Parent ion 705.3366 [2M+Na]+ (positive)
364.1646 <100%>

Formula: C19H23N3O3
Precursor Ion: C38H46N6NaO6+
Rdbe: 10
Instrument: Bruker timsTOF Pro 2
Collision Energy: 40 eV
Ccs: 277.2
